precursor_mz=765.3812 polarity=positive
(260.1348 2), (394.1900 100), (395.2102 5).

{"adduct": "[2M+Na]+", "formula": "C19H25N5O3", "instrument": "Bruker timsTOF Pro 2", "collision_energy": "stepped 20/40/60 eV", "ccs": "266.5"}
